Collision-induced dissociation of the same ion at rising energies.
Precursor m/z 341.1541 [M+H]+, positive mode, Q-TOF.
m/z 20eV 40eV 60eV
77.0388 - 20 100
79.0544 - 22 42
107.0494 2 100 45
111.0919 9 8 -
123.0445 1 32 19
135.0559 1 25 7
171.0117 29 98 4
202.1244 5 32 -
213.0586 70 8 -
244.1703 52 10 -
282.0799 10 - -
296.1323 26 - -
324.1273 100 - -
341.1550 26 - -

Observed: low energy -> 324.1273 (C16H22NO4S+) base peak; high energy -> 77.0388 (C6H5+) base peak.
1. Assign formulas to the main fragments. 324.1273 C16H22NO4S+; 296.1323 C15H22NO3S+; 282.0799 C13H16NO4S+; 213.0586 C10H13O3S+; 171.0117 C7H7O3S+; 107.0494 C7H7O+; 79.0544 C6H7+; 77.0388 C6H5+
2. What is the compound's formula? C16H24N2O4S
3. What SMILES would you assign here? Cc1cc(S(=O)(=O)N2CC(C)C(C(N)=O)C2)ccc1OC(C)C
